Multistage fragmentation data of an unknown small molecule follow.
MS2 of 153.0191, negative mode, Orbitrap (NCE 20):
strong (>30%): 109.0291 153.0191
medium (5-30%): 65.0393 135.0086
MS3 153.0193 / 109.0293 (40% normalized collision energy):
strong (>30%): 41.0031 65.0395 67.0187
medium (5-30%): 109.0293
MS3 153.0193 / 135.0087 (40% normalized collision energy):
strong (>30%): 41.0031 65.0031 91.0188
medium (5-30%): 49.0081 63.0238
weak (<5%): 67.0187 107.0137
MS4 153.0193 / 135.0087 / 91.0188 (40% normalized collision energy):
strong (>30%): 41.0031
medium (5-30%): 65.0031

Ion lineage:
C7H5O4-, minus CO2 gives C6H5O2-
C7H5O4-, minus H2O gives C7H3O3-, minus CO2 gives C6H3O-
ADDUCT	[M-H]-
FORMULA	C7H6O4
CLASS	Benzenoids > Benzene and substituted derivatives > Benzoic acids and derivatives
NP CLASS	Shikimates and Phenylpropanoids / Phenolic acids (C6-C1)
SMILES	Oc1cccc(O)c1C(=O)O
NAME	2,6-DIHYDROXYBENZOIC ACID
REPORTED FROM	Olea europaea
